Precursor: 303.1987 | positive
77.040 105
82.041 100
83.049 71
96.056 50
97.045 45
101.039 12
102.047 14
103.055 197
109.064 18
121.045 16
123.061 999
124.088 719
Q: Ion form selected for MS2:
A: [M+H]+
Q: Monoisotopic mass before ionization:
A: 302.1907
Q: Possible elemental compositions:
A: C14H24F2N4O (-1.3 ppm), C17H23FN4 (+2.5 ppm), C11H25F3N4O2 (-5.1 ppm), C16H27FO4 (+6.9 ppm), C14H27FN4S (-8.7 ppm); 10 CHNOPSFCl formulas within 10 ppm
Q: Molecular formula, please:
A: C17H23FN4
Q: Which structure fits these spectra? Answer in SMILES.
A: c1cc(C)cc(CNC(C)(C)c2nnc3n2CCCC3)c1F
Q: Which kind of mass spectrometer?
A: Bruker timsTOF Pro 2
Q: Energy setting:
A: 60 eV
Q: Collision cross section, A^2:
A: 167.9
